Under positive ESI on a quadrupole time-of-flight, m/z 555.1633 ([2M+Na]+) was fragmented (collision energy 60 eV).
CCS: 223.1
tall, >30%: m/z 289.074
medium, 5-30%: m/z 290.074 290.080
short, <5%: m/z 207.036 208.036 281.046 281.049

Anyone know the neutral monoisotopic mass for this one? 266.0867
State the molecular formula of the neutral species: C13H12F2N2O2
Which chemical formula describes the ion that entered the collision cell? C26H24F4N4NaO4+
Structure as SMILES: Cc1nc2c(C(=O)N3CC(F)C(F)C3)cccc2o1
